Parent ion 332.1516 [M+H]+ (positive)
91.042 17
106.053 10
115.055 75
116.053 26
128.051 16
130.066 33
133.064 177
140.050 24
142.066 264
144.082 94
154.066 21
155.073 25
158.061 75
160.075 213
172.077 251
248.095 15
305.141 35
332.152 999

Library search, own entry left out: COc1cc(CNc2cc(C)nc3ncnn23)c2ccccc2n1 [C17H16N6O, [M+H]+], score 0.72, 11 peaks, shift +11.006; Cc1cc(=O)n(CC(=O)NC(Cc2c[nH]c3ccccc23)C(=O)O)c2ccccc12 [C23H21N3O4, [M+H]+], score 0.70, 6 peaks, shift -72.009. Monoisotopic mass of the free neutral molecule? 331.1433. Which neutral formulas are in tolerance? C12H23F2NO7 (+0.2 ppm), C19H17N5O (+3.1 ppm), C12H27Cl2N3O3 (+4.2 ppm), C14H17F4N5 (+7.0 ppm), C8H23ClFN9S (-8.0 ppm); 41 CHNOPSFCl formulas within 10 ppm. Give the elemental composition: C19H17N5O. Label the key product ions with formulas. 172.077 C11H10NO+, 160.075 C10H10NO+, 158.061 C10H8NO+, 144.082 C10H10N+, 142.066 C10H8N+. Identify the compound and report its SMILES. c1(-n2cnnc2)cccc(NCc2cc3ccccc3nc2OC)c1. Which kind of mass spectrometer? Bruker timsTOF Pro 2. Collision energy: 20/40/60 eV combined.
